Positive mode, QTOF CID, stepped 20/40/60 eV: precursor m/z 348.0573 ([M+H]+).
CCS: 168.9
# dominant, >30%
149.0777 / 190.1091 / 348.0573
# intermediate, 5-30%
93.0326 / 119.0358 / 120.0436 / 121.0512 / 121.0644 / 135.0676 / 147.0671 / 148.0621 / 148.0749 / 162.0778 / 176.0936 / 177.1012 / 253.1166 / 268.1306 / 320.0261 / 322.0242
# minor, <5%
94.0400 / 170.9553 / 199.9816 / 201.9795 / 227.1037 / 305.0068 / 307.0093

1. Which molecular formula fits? C13H14BrN7
2. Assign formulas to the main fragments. 190.1091 C9H12N5+, 162.0778 C7H8N5+, 148.0749 C7H8N4+, 121.0512 C5H5N4+, 120.0436 C5H4N4+
3. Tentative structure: CCn1cnc2c(N(C)Cc3ncc(Br)cn3)ncnc21
